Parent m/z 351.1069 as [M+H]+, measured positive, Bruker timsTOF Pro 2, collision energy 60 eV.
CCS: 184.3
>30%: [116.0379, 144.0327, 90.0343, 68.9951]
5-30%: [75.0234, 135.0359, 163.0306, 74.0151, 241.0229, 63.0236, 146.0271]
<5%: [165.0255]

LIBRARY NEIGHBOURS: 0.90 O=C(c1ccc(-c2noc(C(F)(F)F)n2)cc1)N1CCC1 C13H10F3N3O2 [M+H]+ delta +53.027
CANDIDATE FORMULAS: C9H13F3N10S (-0.4 ppm), C16H13F3N4O2 (+1.6 ppm), C16H25Cl2O2P (+7.7 ppm), C16H19ClN4OS (+8.0 ppm); 111 CHNOPSFCl formulas within 10 ppm
FORMULA: C16H13F3N4O2
PRECURSOR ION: C16H14F3N4O2+
FRAGMENTS: 165.0255 C8H3F2N2+, 75.0234 C6H3+, 68.9951 CF3+
SMILES: FC(F)(F)c1nc(-c2ccc(-c3nc(C4CCCC4)no3)cc2)no1
